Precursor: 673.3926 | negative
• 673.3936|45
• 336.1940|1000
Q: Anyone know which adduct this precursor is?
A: [2M-H]-
Q: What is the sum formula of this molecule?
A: C17H27N3O4
Q: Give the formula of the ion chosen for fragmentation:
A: C34H53N6O8-
Q: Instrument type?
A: Bruker timsTOF Pro 2
Q: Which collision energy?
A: 20 eV
Q: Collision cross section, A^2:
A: 263.5
